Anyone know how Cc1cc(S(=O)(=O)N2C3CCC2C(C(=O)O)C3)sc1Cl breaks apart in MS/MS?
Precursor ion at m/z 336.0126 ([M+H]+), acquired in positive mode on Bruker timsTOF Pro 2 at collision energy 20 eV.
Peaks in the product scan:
* 81.070;4 "C6H9+"
* 123.069;8 "C7H9NO+"
* 124.076;12 "C7H10NO+"
* 146.967;3
* 194.935;77 "C5H4ClO2S2+"
* 210.015;3
* 218.065;4
* 238.046;21
* 254.041;23
* 261.976;7 "C9H9ClNO2S2+"
* 290.008;15 "C11H13ClNO2S2+"
* 318.002;100 "C12H13ClNO3S2+"
* 336.013;8 "C12H15ClNO4S2+"
